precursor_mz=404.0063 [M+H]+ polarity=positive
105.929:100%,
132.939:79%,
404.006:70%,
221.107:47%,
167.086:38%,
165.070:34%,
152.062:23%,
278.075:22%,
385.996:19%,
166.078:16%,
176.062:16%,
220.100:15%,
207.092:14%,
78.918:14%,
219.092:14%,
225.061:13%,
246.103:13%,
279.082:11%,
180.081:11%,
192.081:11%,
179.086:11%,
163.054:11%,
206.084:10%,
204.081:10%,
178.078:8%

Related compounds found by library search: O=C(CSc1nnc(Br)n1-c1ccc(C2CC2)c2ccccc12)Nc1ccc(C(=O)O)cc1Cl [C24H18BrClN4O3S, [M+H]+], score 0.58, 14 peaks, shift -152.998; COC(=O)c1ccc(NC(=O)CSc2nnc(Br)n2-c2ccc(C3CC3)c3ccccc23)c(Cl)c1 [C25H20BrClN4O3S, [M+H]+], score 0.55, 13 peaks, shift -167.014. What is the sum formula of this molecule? C17H14BrN3O2S. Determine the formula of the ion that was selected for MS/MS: C17H15BrN3O2S+. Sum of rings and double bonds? 12. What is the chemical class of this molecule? Triazoles. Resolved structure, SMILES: O=C(O)CSc1nnc(Br)n1-c1ccc(C2CC2)c2ccccc12. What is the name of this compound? Lesinurad. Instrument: Orbitrap ID-X, MSn scans merged into one pseudo-MS2. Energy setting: stepped or merged NCE 20/40/45/60.
